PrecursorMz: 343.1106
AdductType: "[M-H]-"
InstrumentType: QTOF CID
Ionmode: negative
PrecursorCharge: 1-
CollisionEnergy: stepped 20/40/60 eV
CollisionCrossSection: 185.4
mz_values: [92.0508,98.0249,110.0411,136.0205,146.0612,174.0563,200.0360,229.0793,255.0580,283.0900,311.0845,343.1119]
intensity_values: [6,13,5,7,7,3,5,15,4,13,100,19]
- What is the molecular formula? C18H17FN2O4
- Elucidated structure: C(=O)(Nc1cccc(F)c1)c1cccc(NC(=O)CCC(=O)OC)c1
